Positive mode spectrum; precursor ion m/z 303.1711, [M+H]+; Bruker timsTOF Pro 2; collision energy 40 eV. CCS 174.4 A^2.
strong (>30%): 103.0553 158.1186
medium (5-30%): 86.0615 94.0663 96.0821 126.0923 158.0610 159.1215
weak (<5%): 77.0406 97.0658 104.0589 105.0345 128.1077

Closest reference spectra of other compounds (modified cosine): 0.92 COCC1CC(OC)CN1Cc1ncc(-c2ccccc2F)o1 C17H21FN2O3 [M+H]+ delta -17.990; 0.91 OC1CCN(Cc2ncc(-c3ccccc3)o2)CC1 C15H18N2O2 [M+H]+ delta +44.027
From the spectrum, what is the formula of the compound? C17H22N2O3
For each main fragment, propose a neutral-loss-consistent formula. 158.1186 C8H16NO2+, 158.0610 C10H8NO+, 96.0821 C6H10N+, 94.0663 C6H8N+, 86.0615 C4H8NO+
Are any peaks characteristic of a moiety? 77.0406 = phenyl
Q: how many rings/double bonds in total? 8
Give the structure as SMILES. COCC1CC(OC)CN1Cc1ncc(-c2ccccc2)o1
